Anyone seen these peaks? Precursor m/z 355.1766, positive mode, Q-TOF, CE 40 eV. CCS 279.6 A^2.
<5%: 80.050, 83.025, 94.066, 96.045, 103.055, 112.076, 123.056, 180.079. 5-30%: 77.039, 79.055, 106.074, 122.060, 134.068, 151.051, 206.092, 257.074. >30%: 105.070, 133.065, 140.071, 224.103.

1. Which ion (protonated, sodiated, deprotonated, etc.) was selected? [M+H]+
2. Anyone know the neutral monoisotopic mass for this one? 354.1692
3. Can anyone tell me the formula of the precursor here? C19H23N4O3+
4. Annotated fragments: 206.092 C10H12N3O2+, 151.051 C7H7N2O2+, 133.065 C9H9O+, 122.060 C7H8NO+, 112.076 C6H10NO+, 105.070 C8H9+, 94.066 C6H8N+, 77.039 C6H5+
5. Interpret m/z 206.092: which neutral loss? C9H11NO
6. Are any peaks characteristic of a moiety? 77.039 = phenyl
7. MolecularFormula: C19H22N4O3
8. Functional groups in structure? amide; lactam; benzene ring
9. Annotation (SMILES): Cc1noc(C2CC(=O)N(C3CN(C(=O)c4cccc(C)c4C)C3)C2)n1
